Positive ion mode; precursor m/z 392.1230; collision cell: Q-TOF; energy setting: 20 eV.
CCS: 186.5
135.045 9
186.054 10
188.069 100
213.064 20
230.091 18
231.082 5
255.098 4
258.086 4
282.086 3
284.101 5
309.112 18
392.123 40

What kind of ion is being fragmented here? [M+H]+
Which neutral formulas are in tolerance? C11H23FN3O9P (+0.3 ppm), C11H23F2N5O4S2 (-0.6 ppm), C19H16F3N3O3 (+3.4 ppm), C17H13N9O3 (+4.1 ppm), C14H22F5N3S2 (-4.6 ppm); 143 CHNOPSFCl formulas within 10 ppm
Which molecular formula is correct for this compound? C19H16F3N3O3
Canonical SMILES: FC(F)(F)Cc1cccc(NCc2noc(C3COc4ccccc4O3)n2)c1
